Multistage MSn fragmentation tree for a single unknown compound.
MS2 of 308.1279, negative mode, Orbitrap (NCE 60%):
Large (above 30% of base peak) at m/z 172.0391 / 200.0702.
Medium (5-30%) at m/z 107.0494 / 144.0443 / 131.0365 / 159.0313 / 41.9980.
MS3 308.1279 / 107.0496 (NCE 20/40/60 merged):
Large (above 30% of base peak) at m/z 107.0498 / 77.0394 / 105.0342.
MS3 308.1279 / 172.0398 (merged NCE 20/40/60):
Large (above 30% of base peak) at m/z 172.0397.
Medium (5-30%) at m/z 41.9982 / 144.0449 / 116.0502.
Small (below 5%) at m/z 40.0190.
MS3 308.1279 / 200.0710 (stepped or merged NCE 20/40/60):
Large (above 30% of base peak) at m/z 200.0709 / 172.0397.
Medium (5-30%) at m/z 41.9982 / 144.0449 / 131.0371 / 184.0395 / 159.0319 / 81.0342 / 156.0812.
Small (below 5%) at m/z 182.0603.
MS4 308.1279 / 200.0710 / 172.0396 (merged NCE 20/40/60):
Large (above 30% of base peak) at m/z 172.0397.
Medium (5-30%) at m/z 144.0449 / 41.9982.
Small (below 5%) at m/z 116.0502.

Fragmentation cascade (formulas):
C19H18NO3-, minus C12H11NO2 gives C7H7O-
C19H18NO3-, minus C9H12O gives C10H6NO2-
C19H18NO3-, minus C7H8O gives C12H10NO2-, minus C2H4 gives C10H6NO2-
1. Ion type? [M-H]-
2. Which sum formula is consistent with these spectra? C19H19NO3
3. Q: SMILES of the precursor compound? O=c1c(CCCOCc2ccccc2)c(O)[nH]c2ccccc12
